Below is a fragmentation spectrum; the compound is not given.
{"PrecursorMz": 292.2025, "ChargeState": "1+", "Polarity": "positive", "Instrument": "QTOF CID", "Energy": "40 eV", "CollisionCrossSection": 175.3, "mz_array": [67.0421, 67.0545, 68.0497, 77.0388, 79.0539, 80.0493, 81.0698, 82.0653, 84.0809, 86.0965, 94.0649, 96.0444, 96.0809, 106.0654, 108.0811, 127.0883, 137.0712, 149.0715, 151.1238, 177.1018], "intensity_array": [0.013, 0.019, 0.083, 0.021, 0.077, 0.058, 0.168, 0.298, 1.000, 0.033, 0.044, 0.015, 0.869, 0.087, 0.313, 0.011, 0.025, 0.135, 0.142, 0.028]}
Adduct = [M+H]+
Formula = C16H25N3O2
Name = N-(4-hydroxycyclohexyl)-4-(1H-pyrrol-1-yl)piperidine-1-carboxamide
Smiles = O=C(NC1CCC(O)CC1)N1CCC(n2cccc2)CC1
